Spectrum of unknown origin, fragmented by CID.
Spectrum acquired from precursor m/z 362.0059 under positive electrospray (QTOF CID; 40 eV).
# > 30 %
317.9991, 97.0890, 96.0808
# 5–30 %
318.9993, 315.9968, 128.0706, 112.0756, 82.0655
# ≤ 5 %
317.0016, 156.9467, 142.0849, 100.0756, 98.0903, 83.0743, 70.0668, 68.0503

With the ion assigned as [M+H]+, the free molecule has mass 362.0059 - 1.0073 = 360.9986.
Allowing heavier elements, C13H16BrNO4S fits at +0.8 ppm (RDBE 6).
MS2 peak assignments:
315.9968 C12H15BrNO2S+, loss of formic acid (or H2O + CO) (CH2O2)
128.0706 C6H10NO2+, loss of C7H7BrO2S
112.0756 C6H10NO+, loss of C7H7BrO3S
100.0756 C5H10NO+, loss of C8H7BrO3S
97.0890 C6H11N+, loss of C7H6BrO4S
96.0808 C6H10N+, loss of C7H7BrO4S
82.0655 C5H8N+, loss of C8H9BrO4S
70.0668 C4H8N+, loss of C9H9BrO4S; pyrrolinium (proline/pyrrolidine immonium)
68.0503 C4H6N+, loss of C9H11BrO4S
Formula C13H16BrNO4S - structure O=C(O)C1CCCN1CCS(=O)(=O)c1cccc(Br)c1.
